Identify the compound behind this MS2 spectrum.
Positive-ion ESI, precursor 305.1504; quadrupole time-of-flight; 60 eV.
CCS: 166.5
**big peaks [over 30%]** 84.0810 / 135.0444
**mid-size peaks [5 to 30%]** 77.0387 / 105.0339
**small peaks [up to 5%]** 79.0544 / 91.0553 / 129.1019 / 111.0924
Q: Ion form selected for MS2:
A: [M+H]+
Q: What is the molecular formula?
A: C16H20N2O4
Q: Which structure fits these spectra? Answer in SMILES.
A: O=C(CCc1ccc2c(c1)OCO2)NC1CCCCNC1=O
